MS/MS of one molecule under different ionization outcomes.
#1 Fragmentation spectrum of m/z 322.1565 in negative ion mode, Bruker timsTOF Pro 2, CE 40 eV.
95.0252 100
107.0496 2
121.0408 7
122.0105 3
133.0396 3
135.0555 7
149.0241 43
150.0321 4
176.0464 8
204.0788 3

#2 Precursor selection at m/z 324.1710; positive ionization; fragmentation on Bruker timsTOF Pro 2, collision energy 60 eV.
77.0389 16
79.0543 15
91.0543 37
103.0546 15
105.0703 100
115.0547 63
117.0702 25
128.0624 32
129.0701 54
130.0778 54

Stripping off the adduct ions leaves 323.1638 from 322.1565 as [M-H]-; 323.1637 from 324.1710 as [M+H]+.
1. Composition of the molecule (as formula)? C19H21N3O2
2. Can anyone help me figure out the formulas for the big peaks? from the [M-H]- precursor, 176.0464 C8H6N3O2-, 150.0321 C6H4N3O2-, 149.0241 C6H3N3O2-, 95.0252 C4H3N2O-
3. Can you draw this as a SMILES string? Cc1ccccc1C1CC(N(C(=O)c2ccc(=O)[nH]n2)C2CC2)C1
